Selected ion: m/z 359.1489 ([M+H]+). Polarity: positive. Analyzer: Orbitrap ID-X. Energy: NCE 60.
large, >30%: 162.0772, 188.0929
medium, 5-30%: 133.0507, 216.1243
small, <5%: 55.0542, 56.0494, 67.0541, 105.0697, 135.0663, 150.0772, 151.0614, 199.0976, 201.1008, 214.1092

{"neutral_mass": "358.1421", "precursor_ion": "C16H20ClN8+", "fragments": "216.1243 C11H14N5+; 188.0929 C9H10N5+; 162.0772 C7H8N5+; 135.0663 C6H7N4+; 133.0507 C6H5N4+", "formula": "C16H19ClN8", "rdbe": "11", "groups": "aniline nitrogen; piperidine; imidazole; pyrimidine; aryl chloride", "smiles": "CN(c1ncc(Cl)cn1)C1CCN(c2ncnc3c2ncn3C)CC1", "name": "5-chloro-N-methyl-N-[1-(9-methyl-9H-purin-6-yl)piperidin-4-yl]pyrimidin-2-amine"}
